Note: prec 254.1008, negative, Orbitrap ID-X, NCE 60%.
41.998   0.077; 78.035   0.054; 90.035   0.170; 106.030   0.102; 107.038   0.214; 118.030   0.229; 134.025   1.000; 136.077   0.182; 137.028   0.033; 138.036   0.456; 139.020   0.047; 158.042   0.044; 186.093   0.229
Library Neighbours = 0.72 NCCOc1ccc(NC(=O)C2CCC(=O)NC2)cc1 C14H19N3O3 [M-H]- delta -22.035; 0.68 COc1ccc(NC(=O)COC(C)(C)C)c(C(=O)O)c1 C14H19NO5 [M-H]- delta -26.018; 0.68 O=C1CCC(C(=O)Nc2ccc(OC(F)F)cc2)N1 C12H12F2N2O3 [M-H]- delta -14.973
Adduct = [M-H]-
Formula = C13H15F2NO2
Diagnostic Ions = 41.998 = cyanate
Rdbe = 6
Smiles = C1CCCC1C(=O)Nc1ccc(OC(F)F)cc1
